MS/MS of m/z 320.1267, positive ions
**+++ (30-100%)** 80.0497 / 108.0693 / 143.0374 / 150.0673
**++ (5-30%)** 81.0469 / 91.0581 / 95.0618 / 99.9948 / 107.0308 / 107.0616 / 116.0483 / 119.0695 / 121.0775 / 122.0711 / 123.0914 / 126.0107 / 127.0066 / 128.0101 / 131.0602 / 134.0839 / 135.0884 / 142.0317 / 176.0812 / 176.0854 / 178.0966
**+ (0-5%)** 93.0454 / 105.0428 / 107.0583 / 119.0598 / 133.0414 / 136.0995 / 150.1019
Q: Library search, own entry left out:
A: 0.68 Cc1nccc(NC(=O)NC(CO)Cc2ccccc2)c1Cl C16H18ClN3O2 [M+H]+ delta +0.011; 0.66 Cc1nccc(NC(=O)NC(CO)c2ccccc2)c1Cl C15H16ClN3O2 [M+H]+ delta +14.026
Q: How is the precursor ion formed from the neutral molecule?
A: [M+H]+
Q: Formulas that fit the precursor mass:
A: C9H19F2N3O7 (+1.0 ppm), C15H18ClN5O (-1.8 ppm), C16H21N3S2 (+5.4 ppm); 46 CHNOPSFCl formulas within 10 ppm
Q: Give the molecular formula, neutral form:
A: C15H18ClN5O
Q: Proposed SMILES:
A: CCNc1cc(CNC(=O)Nc2ccnc(C)c2Cl)ccn1
Q: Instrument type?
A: Bruker timsTOF Pro 2
Q: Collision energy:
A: 60 eV
Q: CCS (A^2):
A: 185.0
